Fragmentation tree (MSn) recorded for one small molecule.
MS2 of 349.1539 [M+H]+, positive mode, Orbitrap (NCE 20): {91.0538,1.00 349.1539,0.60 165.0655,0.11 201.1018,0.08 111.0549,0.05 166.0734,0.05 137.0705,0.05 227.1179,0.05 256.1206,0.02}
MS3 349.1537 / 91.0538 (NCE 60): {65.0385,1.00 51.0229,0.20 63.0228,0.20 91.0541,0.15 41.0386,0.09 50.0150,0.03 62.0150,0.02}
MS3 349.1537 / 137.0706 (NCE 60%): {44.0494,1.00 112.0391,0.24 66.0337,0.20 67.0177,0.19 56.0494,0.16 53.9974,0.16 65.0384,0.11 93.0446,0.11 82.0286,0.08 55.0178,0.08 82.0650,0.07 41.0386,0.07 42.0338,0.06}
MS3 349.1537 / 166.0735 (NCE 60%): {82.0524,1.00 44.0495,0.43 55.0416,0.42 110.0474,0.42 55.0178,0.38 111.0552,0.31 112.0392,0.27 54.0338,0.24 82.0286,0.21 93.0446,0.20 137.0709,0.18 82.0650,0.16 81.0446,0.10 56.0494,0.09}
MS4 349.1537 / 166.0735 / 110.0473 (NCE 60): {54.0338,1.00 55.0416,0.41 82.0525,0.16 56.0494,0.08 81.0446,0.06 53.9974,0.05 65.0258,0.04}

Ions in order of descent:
C21H21N2O3+, minus C14H14N2O3 gives C7H7+
C21H21N2O3+, minus C14H12O2 gives C7H9N2O+
C21H21N2O3+, minus C13H11O gives C8H10N2O2+, minus C3H4O gives C5H6N2O+
Question: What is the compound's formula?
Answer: C21H20N2O3
Question: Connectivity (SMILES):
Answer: c1ccc(OCc2ccccc2)c(NC(=O)C(C)Oc2ccccc2)n1
